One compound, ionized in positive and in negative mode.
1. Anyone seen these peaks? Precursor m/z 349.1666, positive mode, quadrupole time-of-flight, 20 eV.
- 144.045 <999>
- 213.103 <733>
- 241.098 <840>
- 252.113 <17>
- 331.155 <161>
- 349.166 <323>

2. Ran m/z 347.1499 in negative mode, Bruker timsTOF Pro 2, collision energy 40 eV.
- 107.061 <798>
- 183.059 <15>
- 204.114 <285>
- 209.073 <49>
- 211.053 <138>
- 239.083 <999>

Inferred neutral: 348.1593 from 349.1666 as [M+H]+, 348.1572 from 347.1499 as [M-H]-
formula	C20H20N4O2
fragments	from the [M+H]+ precursor, 331.155 C20H19N4O+, 241.098 C14H13N2O2+, 213.103 C13H13N2O+, 144.045 C9H6NO+
smiles	Cc1cccc(NC(=O)C2CCCN2C(=O)c2cccc3[nH]ccc23)n1
